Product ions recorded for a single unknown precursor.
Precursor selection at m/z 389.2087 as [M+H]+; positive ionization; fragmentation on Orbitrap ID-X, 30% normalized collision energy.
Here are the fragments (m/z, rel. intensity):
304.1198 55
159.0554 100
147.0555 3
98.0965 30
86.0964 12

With [M+H]+ as the ion type, we get M = 389.2087 - 1.0073 = 388.2014.
42 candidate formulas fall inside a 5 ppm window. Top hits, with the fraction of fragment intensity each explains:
C14H26ClFN10 -0.1 ppm, 100%
C16H29ClF4N4 -0.7 ppm, 100%
C22H24N6O +0.7 ppm, 100%
Rather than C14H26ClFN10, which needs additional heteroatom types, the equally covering C22H24N6O is selected (+0.7 ppm, RDBE 14).
Assign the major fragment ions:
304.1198 C17H14N5O+, loss of C5H11N
159.0554 C9H7N2O+, loss of C13H18N4
98.0965 C6H12N+, loss of C16H13N5O
86.0964 C5H12N+, loss of C17H13N5O
Candidate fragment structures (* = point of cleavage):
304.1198 *Cc1nc2ccc(NC(=O)c3ccc4c(cnn4C)c3)cc2[nH]1
159.0554 *C(=O)c1ccc2c(cnn2C)c1
98.0965 *CN1CCCC1C
86.0964 *N1CCCC1C
Assign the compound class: Organoheterocyclic compounds / Benzimidazoles
Pretty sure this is CC1CCCN1Cc1nc2ccc(NC(=O)c3ccc4c(cnn4C)c3)cc2[nH]1 - formula checks out as C22H24N6O.
This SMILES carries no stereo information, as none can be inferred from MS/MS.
